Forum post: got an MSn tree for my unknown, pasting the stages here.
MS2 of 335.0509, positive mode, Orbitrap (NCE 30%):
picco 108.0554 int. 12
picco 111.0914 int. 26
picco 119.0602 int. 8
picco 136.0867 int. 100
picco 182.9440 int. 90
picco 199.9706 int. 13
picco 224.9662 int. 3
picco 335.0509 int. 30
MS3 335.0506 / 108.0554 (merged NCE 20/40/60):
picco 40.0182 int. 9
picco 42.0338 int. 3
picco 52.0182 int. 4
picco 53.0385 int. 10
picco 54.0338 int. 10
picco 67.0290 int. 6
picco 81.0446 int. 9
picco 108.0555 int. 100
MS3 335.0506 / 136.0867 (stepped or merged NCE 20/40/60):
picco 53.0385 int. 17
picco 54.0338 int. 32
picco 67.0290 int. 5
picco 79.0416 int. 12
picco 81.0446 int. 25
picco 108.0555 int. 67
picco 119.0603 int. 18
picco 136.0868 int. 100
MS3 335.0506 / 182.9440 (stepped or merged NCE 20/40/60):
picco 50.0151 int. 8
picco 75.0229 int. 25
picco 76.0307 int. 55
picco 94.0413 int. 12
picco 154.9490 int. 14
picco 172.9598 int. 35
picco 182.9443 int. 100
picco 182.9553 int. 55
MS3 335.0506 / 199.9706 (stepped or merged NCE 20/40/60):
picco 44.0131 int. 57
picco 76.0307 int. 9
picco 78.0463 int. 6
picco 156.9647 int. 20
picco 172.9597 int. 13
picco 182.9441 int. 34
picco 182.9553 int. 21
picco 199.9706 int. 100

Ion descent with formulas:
C14H16BrN4O+, minus C9H10BrNO gives C5H6N3+
C14H16BrN4O+, minus C7H6BrNO gives C7H10N3+
C14H16BrN4O+, minus C7H12N4 gives C7H4BrO+
C14H16BrN4O+, minus C7H9N3 gives C7H7BrNO+
What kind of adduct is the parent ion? [M+H]+
Assigned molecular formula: C14H15BrN4O
Inferred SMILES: CCn1ncc(C=NNC(=O)c2cccc(Br)c2)c1C
